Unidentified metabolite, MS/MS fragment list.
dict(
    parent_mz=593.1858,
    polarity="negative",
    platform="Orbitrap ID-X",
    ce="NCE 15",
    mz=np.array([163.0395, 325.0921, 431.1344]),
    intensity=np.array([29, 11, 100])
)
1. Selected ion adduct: [M-H]-
2. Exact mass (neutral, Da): 594.1949
3. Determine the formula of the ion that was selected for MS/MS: C28H33O14-
4. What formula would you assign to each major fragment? 431.1344 C22H23O9-, 325.0921 C15H17O8-, 163.0395 C9H7O3-
5. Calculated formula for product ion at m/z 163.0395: C9H7O3-
6. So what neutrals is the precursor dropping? C6H10O5 (an anhydrohexose) to 431.1344
7. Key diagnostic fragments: 163.0395 = coumarate
8. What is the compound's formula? C28H34O14
9. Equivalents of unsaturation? 12
10. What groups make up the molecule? ester, alcohol, glycoside, benzene ring
11. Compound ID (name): Shancigusin I
12. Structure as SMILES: C1(O)C(Oc2ccc(C=CC(=O)OCc3ccc(OC4OC(CO)C(O)C(O)C4O)cc3)cc2)OC(CO)C(O)C1O
